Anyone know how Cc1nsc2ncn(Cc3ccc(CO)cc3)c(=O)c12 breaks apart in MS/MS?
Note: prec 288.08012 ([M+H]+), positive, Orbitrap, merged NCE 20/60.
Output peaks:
91.05392	64	C7H7+
93.06955	50	C7H9+
95.04890	55
121.06519	100	C8H9O+
159.05592	15
168.02289	30	C6H6N3OS+
187.05078	14
288.08185	36	C14H14N3O2S+
